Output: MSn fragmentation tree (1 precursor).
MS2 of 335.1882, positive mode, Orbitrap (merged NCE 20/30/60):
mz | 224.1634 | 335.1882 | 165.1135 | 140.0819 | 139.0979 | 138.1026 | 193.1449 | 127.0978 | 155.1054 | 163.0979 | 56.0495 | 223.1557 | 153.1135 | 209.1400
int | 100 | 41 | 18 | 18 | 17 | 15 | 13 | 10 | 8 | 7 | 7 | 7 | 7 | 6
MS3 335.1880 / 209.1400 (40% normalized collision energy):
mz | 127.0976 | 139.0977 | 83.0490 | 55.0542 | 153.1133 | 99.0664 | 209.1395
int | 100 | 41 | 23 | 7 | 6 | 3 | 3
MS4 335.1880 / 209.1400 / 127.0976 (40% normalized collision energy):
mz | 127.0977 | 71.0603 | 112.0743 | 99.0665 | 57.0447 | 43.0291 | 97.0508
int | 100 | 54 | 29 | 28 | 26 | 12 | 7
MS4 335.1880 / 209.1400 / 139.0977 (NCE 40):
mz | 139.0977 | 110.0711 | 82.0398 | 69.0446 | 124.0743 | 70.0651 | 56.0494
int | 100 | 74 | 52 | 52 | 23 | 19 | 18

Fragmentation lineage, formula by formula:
C17H24FN4O2+, minus C7H7FO gives C10H17N4O+, minus C5H6O gives C5H11N4+
C17H24FN4O2+, minus C7H7FO gives C10H17N4O+, minus C4H6O gives C6H11N4+
- What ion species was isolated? [M+H]+
- Top-ranked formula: C17H23FN4O2
- SMILES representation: COC1CCN(c2nnc(C(C)Oc3ccccc3F)n2C)CC1
